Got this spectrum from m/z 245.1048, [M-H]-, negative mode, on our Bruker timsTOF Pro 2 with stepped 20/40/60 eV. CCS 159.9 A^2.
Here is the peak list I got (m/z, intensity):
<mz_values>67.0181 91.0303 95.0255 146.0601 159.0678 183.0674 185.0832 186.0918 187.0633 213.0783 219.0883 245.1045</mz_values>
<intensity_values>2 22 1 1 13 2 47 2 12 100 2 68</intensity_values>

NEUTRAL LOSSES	CH4O (methanol) to 213.0783
FORMULA	C12H14N4O2
SMILES	COC(=O)C1CCn2c(nnc2-c2ccc[nH]2)C1
